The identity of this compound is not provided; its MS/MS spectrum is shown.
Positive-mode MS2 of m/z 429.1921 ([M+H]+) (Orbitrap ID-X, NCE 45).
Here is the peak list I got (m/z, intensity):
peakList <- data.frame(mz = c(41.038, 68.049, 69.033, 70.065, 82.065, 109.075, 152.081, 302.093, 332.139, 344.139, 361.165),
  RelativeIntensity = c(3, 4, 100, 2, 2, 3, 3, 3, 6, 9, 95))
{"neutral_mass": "428.1848", "precursor_ion": "C25H25N4O3+", "formula": "C25H24N4O3", "class": "Benzofurans / Phenylbenzofurans", "smiles": "O=C(C1CC1)N1CCC(Cc2n[nH]c(=O)n2-c2ccc(-c3ccc4occc4c3)cc2)C1"}
